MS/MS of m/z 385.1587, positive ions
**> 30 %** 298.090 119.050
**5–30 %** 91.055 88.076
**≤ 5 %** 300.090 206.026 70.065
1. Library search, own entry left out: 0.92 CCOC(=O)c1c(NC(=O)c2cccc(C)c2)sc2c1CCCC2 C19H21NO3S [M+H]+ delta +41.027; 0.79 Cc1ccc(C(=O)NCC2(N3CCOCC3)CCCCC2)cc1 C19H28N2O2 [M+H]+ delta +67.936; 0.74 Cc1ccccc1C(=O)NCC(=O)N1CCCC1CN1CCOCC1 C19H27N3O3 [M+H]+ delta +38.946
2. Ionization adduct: [M+H]+
3. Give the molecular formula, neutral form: C21H24N2O3S
4. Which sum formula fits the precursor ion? C21H25N2O3S+
5. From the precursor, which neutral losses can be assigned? C4H9NO (morpholine) to 298.090
6. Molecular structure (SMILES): Cc1ccc(C(=O)Nc2sc3c(c2C(=O)N2CCOCC2)CCCC3)cc1
7. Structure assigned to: 4-methyl-N-[3-(morpholine-4-carbonyl)-4,5,6,7-tetrahydro-1-benzothiophen-2-yl]benzamide
8. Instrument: Bruker timsTOF Pro 2
9. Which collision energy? 40 eV
10. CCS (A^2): 195.3
